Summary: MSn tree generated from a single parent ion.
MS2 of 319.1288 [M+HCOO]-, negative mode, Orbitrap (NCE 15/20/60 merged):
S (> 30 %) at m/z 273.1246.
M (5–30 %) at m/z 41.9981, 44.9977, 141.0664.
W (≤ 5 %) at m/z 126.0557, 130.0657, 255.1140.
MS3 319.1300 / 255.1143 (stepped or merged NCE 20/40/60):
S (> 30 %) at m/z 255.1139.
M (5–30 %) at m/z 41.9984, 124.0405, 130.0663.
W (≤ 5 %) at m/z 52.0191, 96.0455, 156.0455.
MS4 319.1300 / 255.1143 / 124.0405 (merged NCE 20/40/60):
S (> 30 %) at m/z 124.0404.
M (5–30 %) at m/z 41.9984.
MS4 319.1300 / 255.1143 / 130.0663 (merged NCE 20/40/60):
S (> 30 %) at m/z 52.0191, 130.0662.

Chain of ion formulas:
C16H19N2O5-, minus CH4O3 gives C15H15N2O2-, minus C9H9N gives C6H6NO2-
C16H19N2O5-, minus CH4O3 gives C15H15N2O2-, minus C6H7NO2 gives C9H8N-
FORMULA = C15H18N2O3
SMILES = O=C1CC(C(=O)NC2c3ccccc3CC2O)CCN1
